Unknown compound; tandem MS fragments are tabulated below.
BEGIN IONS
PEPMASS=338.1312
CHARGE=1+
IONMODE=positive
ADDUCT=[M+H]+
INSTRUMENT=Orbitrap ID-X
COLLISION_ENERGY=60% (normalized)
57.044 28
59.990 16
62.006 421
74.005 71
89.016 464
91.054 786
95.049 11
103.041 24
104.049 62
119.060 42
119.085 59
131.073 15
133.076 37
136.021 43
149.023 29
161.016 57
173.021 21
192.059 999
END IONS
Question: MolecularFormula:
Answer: C19H19N3OS
Question: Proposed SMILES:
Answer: CCC(C(=O)N(C)c1nnc(-c2ccccc2)s1)c1ccccc1
